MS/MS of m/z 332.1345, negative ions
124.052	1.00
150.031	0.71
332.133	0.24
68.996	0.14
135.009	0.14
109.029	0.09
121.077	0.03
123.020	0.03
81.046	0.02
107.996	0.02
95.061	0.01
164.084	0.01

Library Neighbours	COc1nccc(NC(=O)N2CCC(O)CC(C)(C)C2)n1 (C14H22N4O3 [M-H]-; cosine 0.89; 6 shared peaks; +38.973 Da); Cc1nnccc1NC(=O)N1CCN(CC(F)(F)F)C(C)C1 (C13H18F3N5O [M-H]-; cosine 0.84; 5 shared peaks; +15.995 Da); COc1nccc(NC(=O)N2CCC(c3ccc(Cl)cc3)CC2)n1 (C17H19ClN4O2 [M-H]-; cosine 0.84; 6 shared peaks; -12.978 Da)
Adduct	[M-H]-
Candidate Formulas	C9H24ClN5O6 (+0.8 ppm), C13H18F3N5O2 (+1.6 ppm), C13H26F3NOS2 (+3.0 ppm), C18H23NO3S (+5.7 ppm); 46 CHNOPSFCl formulas within 10 ppm
Formula	C13H18F3N5O2
Fragments	150.031 C6H4N3O2-; 124.052 C5H6N3O-; 68.996 CF3-
Rdbe	6
Smiles	COc1nccc(NC(=O)N2CCN(CC(F)(F)F)C(C)C2)n1
Name	N-(2-methoxypyrimidin-4-yl)-3-methyl-4-(2,2,2-trifluoroethyl)piperazine-1-carboxamide
Instrument	Bruker timsTOF Pro 2
Collision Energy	40 eV
Ccs	177.5
